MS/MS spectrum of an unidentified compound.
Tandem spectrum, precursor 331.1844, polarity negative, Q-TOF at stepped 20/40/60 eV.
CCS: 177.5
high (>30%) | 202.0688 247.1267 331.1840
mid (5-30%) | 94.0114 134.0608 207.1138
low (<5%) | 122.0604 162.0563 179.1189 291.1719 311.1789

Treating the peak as [M-H]- leaves a neutral of 331.1844 + 1.0073 = 332.1917 Da.
Taking C16H26F2N2O3 from the 28 candidates at 10 ppm (+1.6 ppm error, RDBE 4).
Peak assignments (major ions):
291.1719 C16H23N2O3-, loss of F2H2
247.1267 C11H17F2N2O2-, loss of C5H8O
207.1138 C11H15N2O2-, loss of C5H10F2O
202.0688 C9H10F2NO2-, loss of C7H15NO
134.0608 C8H8NO-, loss of C8H17F2NO2
94.0114 C2H2F2NO-, loss of C14H23NO2
Confirmed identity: 3-[2,2-difluoro-2-(1-hydroxycyclopentyl)acetamido]-N,N-dimethylcyclohexane-1-carboxamide, C16H26F2N2O3, CN(C)C(=O)C1CCCC(NC(=O)C(F)(F)C2(O)CCCC2)C1
Can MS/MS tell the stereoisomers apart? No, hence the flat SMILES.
